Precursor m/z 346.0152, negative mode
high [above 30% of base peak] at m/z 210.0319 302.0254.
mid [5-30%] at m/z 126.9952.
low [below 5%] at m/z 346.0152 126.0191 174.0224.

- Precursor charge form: [M-H]-
- Anyone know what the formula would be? C13H14ClNO6S
- Note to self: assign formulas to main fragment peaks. 302.0254 C12H13ClNO4S-; 210.0319 C10H9ClNO2-; 126.9952 C6H4ClO-
- Observed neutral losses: CO2 (carbon dioxide) to 302.0254
- Connectivity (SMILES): O=C(O)C1CS(=O)(=O)CCN1C(=O)COc1ccccc1Cl
- MS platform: Orbitrap ID-X
- CE: NCE 15%
